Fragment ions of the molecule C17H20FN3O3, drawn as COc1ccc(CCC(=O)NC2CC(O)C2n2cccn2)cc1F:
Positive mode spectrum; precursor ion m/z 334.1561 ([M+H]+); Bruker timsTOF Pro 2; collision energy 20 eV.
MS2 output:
68.0506 23
69.0343 21
69.0456 40
86.0608 81
137.0717 81
139.0559 140
154.0980 999
316.1460 110
334.1565 969
